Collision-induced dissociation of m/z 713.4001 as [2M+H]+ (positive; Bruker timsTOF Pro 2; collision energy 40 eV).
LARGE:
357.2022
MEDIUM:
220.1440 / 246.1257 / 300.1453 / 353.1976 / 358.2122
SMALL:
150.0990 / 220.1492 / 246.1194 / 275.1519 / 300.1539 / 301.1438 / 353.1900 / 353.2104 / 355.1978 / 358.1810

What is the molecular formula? C18H24N6O2. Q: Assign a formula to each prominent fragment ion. 357.2022 C18H25N6O2+; 246.1257 C13H16N3O2+; 220.1440 C12H18N3O+. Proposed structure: c1cnc(C2C(C(=O)Nc3cnn(C)c3C)CCC(=O)N2C2CC2)n1C.
